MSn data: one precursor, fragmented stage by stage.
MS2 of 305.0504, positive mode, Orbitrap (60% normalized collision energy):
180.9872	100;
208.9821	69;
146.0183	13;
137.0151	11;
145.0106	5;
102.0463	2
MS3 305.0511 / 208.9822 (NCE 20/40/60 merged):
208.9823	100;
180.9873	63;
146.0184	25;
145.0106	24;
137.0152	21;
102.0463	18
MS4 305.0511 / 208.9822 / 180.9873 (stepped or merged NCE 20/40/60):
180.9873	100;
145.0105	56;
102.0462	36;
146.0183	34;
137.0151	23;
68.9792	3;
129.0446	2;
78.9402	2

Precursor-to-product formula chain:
C15H14ClN2OS+, minus C5H8N2 gives C10H6ClOS+, minus CO gives C9H6ClS+
{"adduct": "[M+H]+", "formula": "C15H13ClN2OS", "smiles": "Cc1ccc2c(Cl)c(C(=O)n3nc(C)cc3C)sc2c1", "name": "(3-chloro-6-methyl-1-benzothiophen-2-yl)(3,5-dimethyl-1H-pyrazol-1-yl)methanone"}
